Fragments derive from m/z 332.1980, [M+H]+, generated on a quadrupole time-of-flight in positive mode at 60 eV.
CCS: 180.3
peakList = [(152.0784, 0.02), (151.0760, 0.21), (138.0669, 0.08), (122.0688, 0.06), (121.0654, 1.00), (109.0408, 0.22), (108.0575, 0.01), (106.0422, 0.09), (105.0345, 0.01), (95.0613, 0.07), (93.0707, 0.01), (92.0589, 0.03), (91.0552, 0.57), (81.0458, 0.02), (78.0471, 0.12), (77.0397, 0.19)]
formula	C18H25N3O3
smiles	COc1ccc(CN(C(=O)c2ccnn2C)C(C)(C)C)c(OC)c1
name	N-tert-butyl-N-[(2,4-dimethoxyphenyl)methyl]-1-methyl-1H-pyrazole-5-carboxamide
